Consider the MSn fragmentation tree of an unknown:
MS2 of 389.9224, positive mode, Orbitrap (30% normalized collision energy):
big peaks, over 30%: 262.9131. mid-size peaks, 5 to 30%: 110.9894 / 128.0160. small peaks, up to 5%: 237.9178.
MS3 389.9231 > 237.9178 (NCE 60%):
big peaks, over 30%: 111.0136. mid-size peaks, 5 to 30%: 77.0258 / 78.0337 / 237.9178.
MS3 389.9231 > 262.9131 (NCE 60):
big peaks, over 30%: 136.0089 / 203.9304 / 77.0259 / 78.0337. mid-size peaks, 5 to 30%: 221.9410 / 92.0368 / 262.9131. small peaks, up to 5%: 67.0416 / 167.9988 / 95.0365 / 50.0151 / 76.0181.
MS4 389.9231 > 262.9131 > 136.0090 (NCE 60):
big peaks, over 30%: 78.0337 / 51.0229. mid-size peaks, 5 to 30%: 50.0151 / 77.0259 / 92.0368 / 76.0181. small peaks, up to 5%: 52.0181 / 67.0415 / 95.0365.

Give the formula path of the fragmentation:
C11H9IN3OS2+ -(C5H5NOS)-> C6H4IN2S+ -(I)-> C6H4N2S+
Which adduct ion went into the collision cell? [M+H]+. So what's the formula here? C11H8IN3OS2. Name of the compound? N-[(5-iodopyridin-2-yl)carbamothioyl]thiophene-2-carboxamide. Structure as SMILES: c1ccsc1C(=O)NC(=S)Nc1ccc(I)cn1.
